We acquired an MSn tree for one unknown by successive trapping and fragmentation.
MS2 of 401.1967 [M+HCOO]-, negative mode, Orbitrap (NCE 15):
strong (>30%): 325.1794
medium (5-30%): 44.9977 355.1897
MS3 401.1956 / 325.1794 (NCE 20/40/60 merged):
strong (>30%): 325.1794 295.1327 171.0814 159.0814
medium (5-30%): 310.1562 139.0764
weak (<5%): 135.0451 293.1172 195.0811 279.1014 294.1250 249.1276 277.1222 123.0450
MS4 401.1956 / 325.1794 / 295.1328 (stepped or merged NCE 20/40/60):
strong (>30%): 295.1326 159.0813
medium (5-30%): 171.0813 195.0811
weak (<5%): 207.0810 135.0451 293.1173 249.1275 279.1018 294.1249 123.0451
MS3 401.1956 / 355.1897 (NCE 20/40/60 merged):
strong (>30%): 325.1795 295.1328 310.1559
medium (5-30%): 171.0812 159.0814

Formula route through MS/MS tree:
C23H29O6-, minus C2H4O3 gives C21H25O3-, minus C2H6 gives C19H19O3-
C23H29O6-, minus CH2O2 gives C22H27O4-
formula: C22H28O4
smiles: CC1CC2C3CCC4=CC(=O)C=CC4(C)C3=CCC2(C)C1(O)C(=O)CO
name: vamorolone
